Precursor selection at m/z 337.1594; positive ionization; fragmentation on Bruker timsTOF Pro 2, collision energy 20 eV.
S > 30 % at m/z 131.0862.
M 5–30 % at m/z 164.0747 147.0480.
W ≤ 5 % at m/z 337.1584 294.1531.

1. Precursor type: [M+H]+
2. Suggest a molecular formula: C17H24N2O3S
3. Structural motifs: sulfone; urea; benzene ring
4. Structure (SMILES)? O=C(NCc1ccc2c(c1)CCC2)NCC1CCS(=O)(=O)CC1
